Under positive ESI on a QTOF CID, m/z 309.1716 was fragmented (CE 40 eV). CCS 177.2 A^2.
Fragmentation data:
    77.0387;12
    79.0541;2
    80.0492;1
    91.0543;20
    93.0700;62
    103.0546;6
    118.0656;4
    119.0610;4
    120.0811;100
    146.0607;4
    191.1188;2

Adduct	[M+H]+
Neutral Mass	308.1637
Precursor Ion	C18H21N4O+
Fragments	120.0811 C8H10N+; 93.0700 C7H9+; 91.0543 C7H7+
Diagnostic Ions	91.0543 = benzyl/tropylium, 77.0387 = phenyl
Formula	C18H20N4O
Rdbe	11
Groups	urea, benzene ring, imidazole
Name	1-({4-[(1H-1,3-benzodiazol-1-yl)methyl]phenyl}methyl)-3-ethylurea
Smiles	c1(CNC(=O)NCC)ccc(Cn2cnc3ccccc32)cc1
